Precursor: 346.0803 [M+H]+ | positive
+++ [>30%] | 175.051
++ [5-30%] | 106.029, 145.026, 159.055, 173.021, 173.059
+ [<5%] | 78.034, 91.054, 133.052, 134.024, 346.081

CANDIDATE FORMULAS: C10H10F3N9S (-0.5 ppm), C17H10F3N3O2 (+1.5 ppm), C15H7N9O2 (+2.2 ppm), C14H14ClF6N (+3.3 ppm), C8H16ClF4N3O5 (+4.5 ppm); 49 CHNOPSFCl formulas within 5 ppm
FORMULA: C17H10F3N3O2
FRAGMENTS: 145.026 C7H4F3+
SMILES: Cc1nc2cc(-c3noc(-c4ccccc4C(F)(F)F)n3)ccc2o1
INSTRUMENT: Orbitrap ID-X
COLLISION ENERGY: NCE 60%
